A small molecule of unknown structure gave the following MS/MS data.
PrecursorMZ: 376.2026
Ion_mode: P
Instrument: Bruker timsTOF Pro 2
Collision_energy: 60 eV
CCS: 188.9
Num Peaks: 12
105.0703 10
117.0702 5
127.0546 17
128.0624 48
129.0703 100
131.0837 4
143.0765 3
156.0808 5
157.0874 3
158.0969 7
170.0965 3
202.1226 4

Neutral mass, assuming [M+H]+: 376.2026 - 1.0073 = 375.1953 Da.
Taking C23H25N3O2 from the 61 candidates at 10 ppm (+1.7 ppm error, RDBE 13).
Fragment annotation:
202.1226 C13H16NO+, loss of C10H10N2O
158.0969 C11H12N+, loss of C12H14N2O2
157.0874 C11H11N+, loss of C12H15N2O2
156.0808 C11H10N+, loss of C12H16N2O2
129.0703 C10H9+, loss of C13H17N3O2
128.0624 C10H8+, loss of C13H18N3O2
127.0546 C10H7+, loss of C13H19N3O2
117.0702 C9H9+, loss of C14H17N3O2
105.0703 C8H9+, loss of C15H17N3O2
Give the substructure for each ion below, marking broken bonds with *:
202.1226 *CN1CCOC2(CCc3ccccc32)C1
129.0703 *CC1(*)CCc2ccccc21
128.0624 *CC1(*)CCc2ccccc21
127.0546 *CC1(*)CCc2ccccc21
The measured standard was 4'-({3-[(2-methylphenyl)methyl]-1,2,4-oxadiazol-5-yl}methyl)-2,3-dihydrospiro[indene-1,2'-morpholine] (C23H25N3O2), SMILES Cc1ccccc1Cc1noc(CN2CCOC3(CCc4ccccc43)C2)n1.
